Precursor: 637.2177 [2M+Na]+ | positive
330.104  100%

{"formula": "C12H16F3N3O3", "instrument": "Bruker timsTOF Pro 2", "collision_energy": "40 eV", "ccs": "225.6"}
